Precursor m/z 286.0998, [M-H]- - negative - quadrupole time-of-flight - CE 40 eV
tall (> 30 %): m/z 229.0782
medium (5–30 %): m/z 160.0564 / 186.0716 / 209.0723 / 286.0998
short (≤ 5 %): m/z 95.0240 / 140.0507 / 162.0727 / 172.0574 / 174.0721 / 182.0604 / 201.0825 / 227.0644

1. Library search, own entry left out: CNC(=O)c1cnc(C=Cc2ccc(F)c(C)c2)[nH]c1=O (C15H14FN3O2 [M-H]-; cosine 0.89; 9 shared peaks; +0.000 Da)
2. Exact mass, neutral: 287.1070
3. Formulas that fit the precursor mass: C15H14FN3O2 (+0.2 ppm), C12H18ClF4N (+2.4 ppm), C11H10FN9 (+9.6 ppm); 31 CHNOPSFCl formulas within 10 ppm
4. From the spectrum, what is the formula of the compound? C15H14FN3O2
5. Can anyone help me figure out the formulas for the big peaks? 229.0782 C13H10FN2O-, 209.0723 C13H9N2O-
6. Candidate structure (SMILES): CNC(=O)c1cnc(C=Cc2ccc(C)c(F)c2)[nH]c1=O
